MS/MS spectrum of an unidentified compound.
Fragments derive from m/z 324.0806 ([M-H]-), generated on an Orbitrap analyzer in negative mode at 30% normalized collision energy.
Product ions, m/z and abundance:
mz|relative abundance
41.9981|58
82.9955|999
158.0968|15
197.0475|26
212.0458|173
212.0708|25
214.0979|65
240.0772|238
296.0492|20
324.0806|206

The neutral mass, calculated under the [M-H]- assumption, is 324.0806 + 1.0073 = 325.0879 Da.
Accurate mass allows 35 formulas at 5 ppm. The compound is C17H15N3O2S (-1.9 ppm, 12 rings plus double bonds).
Fragment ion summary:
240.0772 C13H10N3O2-, loss of C4H4S
214.0979 C12H12N3O-, loss of C5H2OS
212.0458 C11H6N3O2-, loss of C6H8S
82.9955 C4H3S-, loss of C13H11N3O2
41.9981 CNO-, loss of C16H14N2OS; cyanate
Fragment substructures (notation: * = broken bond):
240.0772 *C(=O)Nc1cccc(-c2ccc(OCC)nn2)c1
214.0979 *Nc1cccc(-c2ccc(OCC)nn2)c1
212.0458 *Oc1ccc(-c2cccc(NC(*)=O)c2)nn1
82.9955 *c1cccs1
So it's CCOc1ccc(-c2cccc(NC(=O)c3cccs3)c2)nn1, which fits C17H15N3O2S.
